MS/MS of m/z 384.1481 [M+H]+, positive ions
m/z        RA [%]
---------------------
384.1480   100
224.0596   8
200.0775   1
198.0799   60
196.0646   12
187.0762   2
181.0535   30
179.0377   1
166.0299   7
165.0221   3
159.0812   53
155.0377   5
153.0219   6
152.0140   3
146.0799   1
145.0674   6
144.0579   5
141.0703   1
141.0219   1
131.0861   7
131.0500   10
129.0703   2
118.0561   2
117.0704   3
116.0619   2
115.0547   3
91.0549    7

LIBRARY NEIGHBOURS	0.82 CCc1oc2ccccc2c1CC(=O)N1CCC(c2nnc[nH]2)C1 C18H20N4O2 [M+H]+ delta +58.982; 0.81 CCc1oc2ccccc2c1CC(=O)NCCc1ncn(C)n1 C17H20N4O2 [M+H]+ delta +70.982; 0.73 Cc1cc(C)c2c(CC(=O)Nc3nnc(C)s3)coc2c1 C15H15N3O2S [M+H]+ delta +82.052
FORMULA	C21H22ClN3O2
SMILES	CCc1oc2ccccc2c1CC(=O)N1CCC(c2ncc(Cl)cn2)CC1
INSTRUMENT	Bruker timsTOF Pro 2
COLLISION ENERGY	20/40/60 eV combined
CCS	195.6
